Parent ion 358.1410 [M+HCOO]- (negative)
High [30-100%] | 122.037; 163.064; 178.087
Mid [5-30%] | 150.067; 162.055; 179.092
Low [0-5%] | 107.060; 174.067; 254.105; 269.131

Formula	C17H19N3O3
Smiles	COc1cccc2c1OCC(NC(=O)NCc1cccnc1)C2
Instrument	Bruker timsTOF Pro 2
Collision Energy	40 eV
Ccs	201.5
